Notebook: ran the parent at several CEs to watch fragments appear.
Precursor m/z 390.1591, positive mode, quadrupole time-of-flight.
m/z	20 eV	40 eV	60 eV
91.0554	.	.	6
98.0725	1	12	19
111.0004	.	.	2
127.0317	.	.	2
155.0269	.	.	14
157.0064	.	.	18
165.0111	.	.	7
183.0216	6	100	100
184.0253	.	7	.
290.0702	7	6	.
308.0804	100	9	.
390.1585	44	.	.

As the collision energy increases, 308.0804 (C14H15ClN3O3+) gives way to 183.0216 (C9H8ClO2+) as the dominant ion.
How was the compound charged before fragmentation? [M+H]+
MS2 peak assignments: 308.0804 C14H15ClN3O3+, 183.0216 C9H8ClO2+, 157.0064 C7H6ClO2+, 155.0269 C8H8ClO+, 98.0725 C4H8N3+
Composition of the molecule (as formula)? C20H24ClN3O3
Structure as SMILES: Cc1cn(C2CCCCC2)nc1NC(=O)Cc1cc(Cl)c2c(c1)OCCO2
Substance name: 2-(8-chloro-2,3-dihydro-1,4-benzodioxin-6-yl)-N-(1-cyclohexyl-4-methyl-1H-pyrazol-3-yl)acetamide
